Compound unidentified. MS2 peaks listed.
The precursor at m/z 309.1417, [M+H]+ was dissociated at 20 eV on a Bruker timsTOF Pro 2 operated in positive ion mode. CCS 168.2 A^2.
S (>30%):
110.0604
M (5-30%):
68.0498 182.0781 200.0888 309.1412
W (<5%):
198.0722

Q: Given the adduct [M+H]+, what is the neutral mass? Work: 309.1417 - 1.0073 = 308.1344 Da.
Within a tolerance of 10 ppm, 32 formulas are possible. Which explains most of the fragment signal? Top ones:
C11H16N8O3 -0.4 ppm, 100%
C11H24N4O2S2 +1.2 ppm, 100%
C16H18F2N2O2 +2.6 ppm, 100%
C10H20N4O7 +4.0 ppm, 100%
C11H16F4N6 -9.2 ppm, 100%
Fragment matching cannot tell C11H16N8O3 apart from C16H18F2N2O2; the correct formula is C16H18F2N2O2 (+2.6 ppm, RDBE 8).
Top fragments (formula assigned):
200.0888 C10H12F2NO+, loss of C6H7NO
182.0781 C10H10F2N+, loss of C6H9NO2
110.0604 C6H8NO+, loss of C10H11F2NO
68.0498 C4H6N+, loss of C12H13F2NO2
Bond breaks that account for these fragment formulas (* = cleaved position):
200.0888 *N1CC(O)CC1c1ccc(F)c(F)c1
182.0781 *C1CC(c2ccc(F)c(F)c2)N(*)C1
110.0604 *Cc1c(C)noc1C
We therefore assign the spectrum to Cc1noc(C)c1CN1CC(O)CC1c1ccc(F)c(F)c1, a compound of formula C16H18F2N2O2.
